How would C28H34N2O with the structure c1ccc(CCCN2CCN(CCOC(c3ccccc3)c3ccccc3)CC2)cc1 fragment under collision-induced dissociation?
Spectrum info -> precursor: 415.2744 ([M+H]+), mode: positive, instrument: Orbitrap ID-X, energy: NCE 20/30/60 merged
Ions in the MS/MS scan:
167.0857 100 C13H11+
119.0854 19 C9H11+
165.0700 13 C13H9+
152.0620 11
247.1812 4 C15H23N2O+
166.0779 4 C13H10+
